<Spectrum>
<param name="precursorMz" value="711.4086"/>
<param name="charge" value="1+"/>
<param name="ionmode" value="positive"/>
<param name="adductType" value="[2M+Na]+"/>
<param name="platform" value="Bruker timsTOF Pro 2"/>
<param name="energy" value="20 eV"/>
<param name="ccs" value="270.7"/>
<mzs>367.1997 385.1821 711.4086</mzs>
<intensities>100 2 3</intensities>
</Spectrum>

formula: C20H28N2O3
rdbe: 8
